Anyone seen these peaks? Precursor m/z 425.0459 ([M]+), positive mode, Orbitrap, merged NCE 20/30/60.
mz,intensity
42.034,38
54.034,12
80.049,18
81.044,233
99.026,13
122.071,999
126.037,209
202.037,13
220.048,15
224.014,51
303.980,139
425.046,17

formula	C12H19N4O7P2S+
name	thiamine diphosphate
smiles	Cc1ncc(C[n+]2csc(CCOP(=O)(O)OP(=O)(O)O)c2C)c(N)n1
